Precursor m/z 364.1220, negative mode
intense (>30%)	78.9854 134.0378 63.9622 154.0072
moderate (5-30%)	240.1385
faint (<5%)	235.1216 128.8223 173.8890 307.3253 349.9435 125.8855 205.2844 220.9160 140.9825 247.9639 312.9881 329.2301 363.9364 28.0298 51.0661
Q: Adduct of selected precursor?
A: [M-H]-
Q: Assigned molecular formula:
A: C18H23NO5S
Q: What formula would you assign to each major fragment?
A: 240.1385 C16H18NO-; 134.0378 C8H6O2-; 78.9854 CH3O2S-; 63.9622 O2S-
Q: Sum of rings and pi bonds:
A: 8
Q: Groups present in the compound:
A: carboxylic acid, amide, sulfone, benzene ring, pyrrolidine
Q: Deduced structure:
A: C(=O)(O)C1CC2CCCCC2N1C(=O)c1ccc(CS(C)(=O)=O)cc1
Q: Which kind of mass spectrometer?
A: Bruker timsTOF Pro 2
Q: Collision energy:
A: 60 eV
Q: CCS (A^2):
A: 193.9
